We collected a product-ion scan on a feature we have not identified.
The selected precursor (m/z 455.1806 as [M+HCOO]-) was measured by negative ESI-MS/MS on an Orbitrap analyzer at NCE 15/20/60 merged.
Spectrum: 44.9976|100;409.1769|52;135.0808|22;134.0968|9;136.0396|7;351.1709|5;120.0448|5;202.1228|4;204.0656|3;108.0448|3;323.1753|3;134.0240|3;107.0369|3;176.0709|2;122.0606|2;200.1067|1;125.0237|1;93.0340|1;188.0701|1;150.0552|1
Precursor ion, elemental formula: C24H27N2O7-
Main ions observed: 135.0808 C9H11O-; 134.0968 C9H12N-; 44.9976 CHO2-
Interpret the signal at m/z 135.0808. C9H11O-
Proposed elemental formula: C23H26N2O5
Note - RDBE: 12
Groups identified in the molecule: amide; lactam; benzene ring
Tentative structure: CC(C)c1ccc(OCC(=O)NCC2CC(=O)N(c3ccc4c(c3)OCO4)C2)cc1
